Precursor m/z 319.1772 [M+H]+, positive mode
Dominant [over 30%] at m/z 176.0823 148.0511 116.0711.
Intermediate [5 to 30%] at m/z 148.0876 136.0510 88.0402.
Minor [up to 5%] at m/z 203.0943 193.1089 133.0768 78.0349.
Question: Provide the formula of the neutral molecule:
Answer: C16H22N4O3
Question: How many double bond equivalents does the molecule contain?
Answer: 8
Question: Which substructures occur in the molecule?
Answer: amide, pyridine
Question: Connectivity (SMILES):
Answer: O=C(COC1CCCC1)NCCCn1nc2ccccn2c1=O
Question: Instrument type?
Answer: Bruker timsTOF Pro 2
Question: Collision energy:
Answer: 40 eV
Question: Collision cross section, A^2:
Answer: 180.5
